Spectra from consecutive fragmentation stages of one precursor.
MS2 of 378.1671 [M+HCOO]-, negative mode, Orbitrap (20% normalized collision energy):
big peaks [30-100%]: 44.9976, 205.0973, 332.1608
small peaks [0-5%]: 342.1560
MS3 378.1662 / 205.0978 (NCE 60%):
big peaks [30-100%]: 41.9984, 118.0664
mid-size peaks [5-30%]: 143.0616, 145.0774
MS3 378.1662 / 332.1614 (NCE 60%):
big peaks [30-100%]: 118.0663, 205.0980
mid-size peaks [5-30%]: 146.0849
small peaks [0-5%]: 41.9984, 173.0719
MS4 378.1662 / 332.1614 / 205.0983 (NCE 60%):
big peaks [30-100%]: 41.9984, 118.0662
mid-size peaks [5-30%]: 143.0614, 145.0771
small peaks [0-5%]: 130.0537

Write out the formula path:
C18H24N3O6-, minus C7H11NO4 gives C11H13N2O2-
C18H24N3O6-, minus CH2O2 gives C17H22N3O4-, minus C6H9NO2 gives C11H13N2O2-
Formula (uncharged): C17H23N3O4
Output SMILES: COC(=O)N1CCc2ccc(NC(=O)NC3CCOCC3)cc2C1
